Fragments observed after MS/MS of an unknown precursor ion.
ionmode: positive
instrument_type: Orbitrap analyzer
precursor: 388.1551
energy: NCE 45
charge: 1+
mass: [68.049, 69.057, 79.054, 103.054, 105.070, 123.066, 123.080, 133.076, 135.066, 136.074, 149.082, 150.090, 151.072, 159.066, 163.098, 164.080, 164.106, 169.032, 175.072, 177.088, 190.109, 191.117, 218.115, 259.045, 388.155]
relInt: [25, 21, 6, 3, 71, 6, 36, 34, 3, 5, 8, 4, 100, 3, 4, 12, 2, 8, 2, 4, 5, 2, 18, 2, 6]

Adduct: [M+H]+
Formula: C17H21N7O2S
Smiles: Cc1ccc(S(=O)(=O)N2CCN(c3ncnc4c3nnn4C)CC2)c(C)c1
